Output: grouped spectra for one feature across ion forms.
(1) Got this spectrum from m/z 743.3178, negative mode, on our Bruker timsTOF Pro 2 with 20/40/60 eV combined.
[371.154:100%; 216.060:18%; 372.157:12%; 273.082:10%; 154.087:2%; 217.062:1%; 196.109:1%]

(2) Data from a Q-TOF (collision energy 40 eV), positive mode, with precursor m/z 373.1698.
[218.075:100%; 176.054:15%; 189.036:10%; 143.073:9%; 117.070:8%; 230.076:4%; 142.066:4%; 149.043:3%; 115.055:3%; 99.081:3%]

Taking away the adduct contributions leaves 372.1625 from 743.3178 as [2M-H]-, 372.1625 from 373.1698 as [M+H]+.
- Which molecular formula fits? C19H24N4O2S
- What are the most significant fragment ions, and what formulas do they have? from the [2M-H]- precursor, 371.154 C19H23N4O2S-; 273.082 C13H13N4OS-
- In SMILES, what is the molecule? CC(C)CCC(=O)NCC(=O)Nc1nnc(C2(c3ccccc3)CC2)s1
